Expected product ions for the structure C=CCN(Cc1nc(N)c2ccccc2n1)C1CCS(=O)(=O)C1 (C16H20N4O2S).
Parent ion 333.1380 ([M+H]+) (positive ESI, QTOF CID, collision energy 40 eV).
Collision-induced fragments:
[(333.1370,11)(C16H21N4O2S+)  (291.0914,25)(C13H15N4O2S+)  (241.1450,11)(C14H17N4+)  (227.1296,26)(C13H15N4+)  (225.1147,7)(C13H13N4+)  (215.1296,49)(C12H15N4+)  (213.1127,6)(C12H13N4+)  (210.1028,33)(C13H12N3+)  (199.0982,29)(C11H11N4+)  (198.0997,14)  (188.0741,30)(C8H14NO2S+)  (186.1031,53)  (185.0834,23)(C10H9N4+)  (173.0827,82)(C9H9N4+)  (172.0877,7)(C10H10N3+)  (159.0786,32)  (158.0718,43)(C9H8N3+)  (146.0719,100)(C8H8N3+)  (129.0450,20)(C8H5N2+)  (119.0165,10)(C4H7O2S+)]
CCS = 173.3
